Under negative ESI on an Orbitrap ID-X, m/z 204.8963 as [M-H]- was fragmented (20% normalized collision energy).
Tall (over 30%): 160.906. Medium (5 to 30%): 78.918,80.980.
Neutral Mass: 205.9037
Formula: C5H3BrO2S
Precursor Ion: C5H2BrO2S-
Fragments: 160.906 C4H2BrS-; 80.980 C4HS-; 78.918 Br-
Neutral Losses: CO2 (carbon dioxide) to 160.906
Rdbe: 4
Groups: carboxylic acid, thiophene, aryl bromide
Smiles: O=C(O)c1ccc(Br)s1
